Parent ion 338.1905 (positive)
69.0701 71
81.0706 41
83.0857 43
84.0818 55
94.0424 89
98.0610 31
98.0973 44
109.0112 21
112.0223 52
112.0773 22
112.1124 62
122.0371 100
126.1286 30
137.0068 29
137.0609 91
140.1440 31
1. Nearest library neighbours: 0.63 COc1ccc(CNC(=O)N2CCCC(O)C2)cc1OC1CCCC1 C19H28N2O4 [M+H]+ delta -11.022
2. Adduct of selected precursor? [M+H]+
3. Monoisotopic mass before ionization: 337.1824
4. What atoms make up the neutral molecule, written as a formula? C17H27N3O2S
5. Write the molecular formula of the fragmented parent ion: C17H28N3O2S+
6. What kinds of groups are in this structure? amide; urea; thiophene
7. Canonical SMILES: CCCC1CCCN(C(=O)CC(NC(N)=O)c2cccs2)CC1
8. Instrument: Bruker timsTOF Pro 2
9. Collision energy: 60 eV
10. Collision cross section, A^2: 183.7
